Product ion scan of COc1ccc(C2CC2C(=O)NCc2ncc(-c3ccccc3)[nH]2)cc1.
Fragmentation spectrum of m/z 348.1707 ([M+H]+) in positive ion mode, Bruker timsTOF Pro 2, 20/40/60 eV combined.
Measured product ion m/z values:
M/Z|Height
91.0547|8
103.0546|21
115.0544|9
131.0495|10
132.0571|11
142.0419|9
147.0806|15
157.0763|100
160.0520|42
174.1027|18
175.0756|36
348.1708|40
